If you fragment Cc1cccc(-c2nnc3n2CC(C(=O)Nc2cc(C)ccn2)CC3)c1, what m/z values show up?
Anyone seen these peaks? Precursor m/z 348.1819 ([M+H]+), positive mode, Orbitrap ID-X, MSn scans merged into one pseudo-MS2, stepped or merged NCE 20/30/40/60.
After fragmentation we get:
# tall (>30%)
240.113,212.118,109.076
# medium (5-30%)
348.182,110.060,65.039,118.065,96.044
